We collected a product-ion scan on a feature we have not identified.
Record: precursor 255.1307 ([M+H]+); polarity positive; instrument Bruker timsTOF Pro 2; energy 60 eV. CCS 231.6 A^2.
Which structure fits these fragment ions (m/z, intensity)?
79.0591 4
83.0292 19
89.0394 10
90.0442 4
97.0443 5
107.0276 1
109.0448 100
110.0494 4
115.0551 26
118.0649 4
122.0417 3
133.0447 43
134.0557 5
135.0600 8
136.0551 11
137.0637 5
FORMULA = C13H16F2N2O
SMILES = O=C(NCCCF)NC1CC1c1cccc(F)c1
